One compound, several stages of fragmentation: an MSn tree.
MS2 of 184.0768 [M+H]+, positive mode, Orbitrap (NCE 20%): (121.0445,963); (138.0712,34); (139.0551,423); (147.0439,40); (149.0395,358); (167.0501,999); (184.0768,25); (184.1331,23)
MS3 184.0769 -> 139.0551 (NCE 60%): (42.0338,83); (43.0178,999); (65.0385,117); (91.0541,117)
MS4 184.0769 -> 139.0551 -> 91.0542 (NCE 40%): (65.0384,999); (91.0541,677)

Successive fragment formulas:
C9H11FNO2+ -(CH3NO)-> C8H8FO+ -(CHFO)-> C7H7+
FORMULA	C9H10FNO2
SMILES	CC(N)(C(=O)O)c1ccccc1F
